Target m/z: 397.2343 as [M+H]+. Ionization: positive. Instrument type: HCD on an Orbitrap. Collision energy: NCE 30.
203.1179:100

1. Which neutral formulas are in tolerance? C21H28N6O2 (-0.9 ppm), C26H30F2O (+1.4 ppm), C20H41ClOS2 (-4.3 ppm); 32 CHNOPSFCl formulas within 5 ppm
2. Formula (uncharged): C21H28N6O2
3. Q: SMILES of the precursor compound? NC(=O)c1cc(C2CCCN(C(=O)c3ccc(N4CCCCCC4)nc3)C2)[nH]n1
